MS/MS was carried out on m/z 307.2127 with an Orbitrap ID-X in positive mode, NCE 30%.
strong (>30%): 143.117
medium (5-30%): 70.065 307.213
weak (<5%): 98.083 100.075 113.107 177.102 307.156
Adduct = [M+H]+
Formula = C16H26N4O2
Fragments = 143.117 C7H15N2O+, 100.075 C5H10NO+, 70.065 C4H8N+
Name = N-[4-(dimethylamino)phenyl]-2-[4-(2-hydroxyethyl)-1-piperazinyl]acetamide
Smiles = CN(C)c1ccc(NC(=O)CN2CCN(CCO)CC2)cc1
